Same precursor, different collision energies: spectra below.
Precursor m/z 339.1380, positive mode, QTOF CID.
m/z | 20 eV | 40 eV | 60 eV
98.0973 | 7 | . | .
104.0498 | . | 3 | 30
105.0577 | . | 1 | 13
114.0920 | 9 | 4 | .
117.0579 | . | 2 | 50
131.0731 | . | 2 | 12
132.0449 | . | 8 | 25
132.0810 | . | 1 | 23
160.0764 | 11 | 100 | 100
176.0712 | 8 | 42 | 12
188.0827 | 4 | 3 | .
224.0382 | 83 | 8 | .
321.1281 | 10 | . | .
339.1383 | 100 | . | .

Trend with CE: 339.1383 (C16H23N2O4S+) dominant early, 160.0764 (C10H10NO+) dominant late.
{"adduct": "[M+H]+", "fragments": "224.0382 C10H10NO3S+; 160.0764 C10H10NO+; 132.0810 C9H10N+; 132.0449 C8H6NO+; 131.0731 C9H9N+; 117.0579 C8H7N+; 105.0577 C7H7N+; 104.0498 C7H6N+", "formula": "C16H22N2O4S", "smiles": "CC1CN(S(=O)(=O)c2ccc(N3CCCC3=O)cc2)CC1CO"}
